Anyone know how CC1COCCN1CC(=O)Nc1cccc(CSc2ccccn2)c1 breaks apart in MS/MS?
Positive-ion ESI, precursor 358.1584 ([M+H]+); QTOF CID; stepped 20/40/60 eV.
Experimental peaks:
<mz_array>358.159 247.144 219.150 114.092 112.077 102.092</mz_array>
<intensity_array>0.724 0.027 0.139 1.000 0.218 0.026</intensity_array>
Collision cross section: 185.1
